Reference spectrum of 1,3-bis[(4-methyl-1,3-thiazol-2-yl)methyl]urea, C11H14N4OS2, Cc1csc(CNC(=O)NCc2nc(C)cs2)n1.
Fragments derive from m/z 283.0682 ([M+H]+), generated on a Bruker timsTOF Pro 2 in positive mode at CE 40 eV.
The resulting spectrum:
70.995:20 72.003:53 85.011:21 112.022:999[C5H6NS+] 114.018:60 129.048:28[C5H9N2S+] 155.028:36[C6H7N2OS+]
